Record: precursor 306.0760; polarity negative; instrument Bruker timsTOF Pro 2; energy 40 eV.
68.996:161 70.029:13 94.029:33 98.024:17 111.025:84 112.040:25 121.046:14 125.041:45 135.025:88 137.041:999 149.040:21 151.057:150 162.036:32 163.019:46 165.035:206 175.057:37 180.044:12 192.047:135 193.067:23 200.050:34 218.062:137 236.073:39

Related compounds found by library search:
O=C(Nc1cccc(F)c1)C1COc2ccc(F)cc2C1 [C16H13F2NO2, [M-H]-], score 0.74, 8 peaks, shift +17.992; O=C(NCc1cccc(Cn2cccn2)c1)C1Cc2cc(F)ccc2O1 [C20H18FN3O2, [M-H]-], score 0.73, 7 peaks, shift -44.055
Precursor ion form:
[M-H]-
Exact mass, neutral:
307.0832
Which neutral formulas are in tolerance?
C13H13F4NO3 (+0.4 ppm), C11H18FN3O2S2 (+2.7 ppm), C11H19ClN3O3P (-6.4 ppm), C13H19ClFNO2S (+7.7 ppm); 54 CHNOPSFCl formulas within 10 ppm
So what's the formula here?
C13H13F4NO3
Candidate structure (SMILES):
CC(O)(CNC(=O)C1Cc2cc(F)ccc2O1)C(F)(F)F
